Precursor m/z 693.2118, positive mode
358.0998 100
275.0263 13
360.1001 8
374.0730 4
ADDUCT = [2M+Na]+
NEUTRAL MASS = 335.1104
FORMULA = C16H18FN3O2S
PRECURSOR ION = C32H36F2N6NaO4S2+
RDBE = 9
INSTRUMENT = Bruker timsTOF Pro 2
COLLISION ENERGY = 20/40/60 eV combined
CCS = 255.4
